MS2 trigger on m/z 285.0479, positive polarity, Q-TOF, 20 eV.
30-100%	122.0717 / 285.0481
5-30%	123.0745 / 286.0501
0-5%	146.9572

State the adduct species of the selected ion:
[M+H]+
Provide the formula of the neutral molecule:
C10H12N4O2S2
SMILES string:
O=S(=O)(NC1CCCn2ncnc21)c1cccs1
Common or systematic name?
N-{5H,6H,7H,8H-[1,2,4]triazolo[1,5-a]pyridin-8-yl}thiophene-2-sulfonamide
